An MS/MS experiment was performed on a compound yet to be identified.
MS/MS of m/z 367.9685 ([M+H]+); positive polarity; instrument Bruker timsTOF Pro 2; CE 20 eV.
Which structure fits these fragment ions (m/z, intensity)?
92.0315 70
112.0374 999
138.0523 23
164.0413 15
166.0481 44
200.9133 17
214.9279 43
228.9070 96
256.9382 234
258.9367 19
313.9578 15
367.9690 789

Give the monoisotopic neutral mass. 366.9602. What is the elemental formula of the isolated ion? C11H10BrF3N3OS+. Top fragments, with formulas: 256.9382 C8H6BrN2OS+, 228.9070 C6H2BrN2OS+, 112.0374 C3H5F3N+, 92.0315 C3H4F2N+. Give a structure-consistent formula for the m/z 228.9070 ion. C6H2BrN2OS+. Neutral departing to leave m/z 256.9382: C3H4F3N. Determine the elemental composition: C11H9BrF3N3OS. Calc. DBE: 7. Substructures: tertiary amine, thiophene, trifluoromethyl, aryl bromide. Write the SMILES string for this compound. FC(F)(F)CN1CC(c2nc(-c3cc(Br)cs3)no2)C1.
